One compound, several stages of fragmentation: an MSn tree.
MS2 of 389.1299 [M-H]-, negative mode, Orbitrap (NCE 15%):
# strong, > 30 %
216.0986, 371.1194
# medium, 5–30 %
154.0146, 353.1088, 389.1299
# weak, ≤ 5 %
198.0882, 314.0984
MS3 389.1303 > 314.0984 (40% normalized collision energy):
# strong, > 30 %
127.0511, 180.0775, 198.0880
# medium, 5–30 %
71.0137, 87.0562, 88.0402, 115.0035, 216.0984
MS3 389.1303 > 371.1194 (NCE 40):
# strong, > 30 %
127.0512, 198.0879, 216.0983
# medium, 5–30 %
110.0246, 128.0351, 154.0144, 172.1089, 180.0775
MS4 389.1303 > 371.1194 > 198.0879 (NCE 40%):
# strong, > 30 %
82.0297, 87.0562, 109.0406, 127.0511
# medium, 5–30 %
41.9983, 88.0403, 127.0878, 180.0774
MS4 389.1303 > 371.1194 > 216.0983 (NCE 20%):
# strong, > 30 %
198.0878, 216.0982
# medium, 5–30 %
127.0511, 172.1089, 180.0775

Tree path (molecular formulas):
C14H21N4O9- -(C2H5NO2)-> C12H16N3O7-
C14H21N4O9- -(H2O)-> C14H19N4O8- -(C6H7NO5)-> C8H12N3O3-
C14H21N4O9- -(H2O)-> C14H19N4O8- -(C6H5NO4)-> C8H14N3O4-
FORMULA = C14H22N4O9
NAME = Epitalon
SMILES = CC(N)C(=O)NC(CCC(=O)O)C(=O)NC(CC(=O)O)C(=O)NCC(=O)O
